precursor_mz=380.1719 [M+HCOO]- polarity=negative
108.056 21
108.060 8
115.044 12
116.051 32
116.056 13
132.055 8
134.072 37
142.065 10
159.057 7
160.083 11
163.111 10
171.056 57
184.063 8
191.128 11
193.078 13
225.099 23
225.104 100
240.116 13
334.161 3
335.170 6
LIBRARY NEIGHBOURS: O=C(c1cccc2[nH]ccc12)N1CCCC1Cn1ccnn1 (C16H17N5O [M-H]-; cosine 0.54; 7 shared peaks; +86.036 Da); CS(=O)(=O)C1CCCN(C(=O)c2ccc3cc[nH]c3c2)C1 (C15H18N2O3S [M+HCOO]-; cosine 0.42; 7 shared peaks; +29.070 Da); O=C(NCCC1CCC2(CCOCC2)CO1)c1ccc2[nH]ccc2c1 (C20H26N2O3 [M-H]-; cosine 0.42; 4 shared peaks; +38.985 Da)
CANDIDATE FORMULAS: C19H21N5O (-2.7 ppm), C13H26ClN5O3 (+3.8 ppm), C16H22FN5O2 (-6.1 ppm); 29 CHNOPSFCl formulas within 10 ppm
FORMULA: C19H21N5O
SMILES: C1CN(C(=O)c2ccc3cc[nH]c3c2)CCC1Nc1ccc(C)nn1
NAME: N-[1-(1H-indole-6-carbonyl)piperidin-4-yl]-6-methylpyridazin-3-amine
INSTRUMENT: Bruker timsTOF Pro 2
COLLISION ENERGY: 60 eV
CCS: 195.2
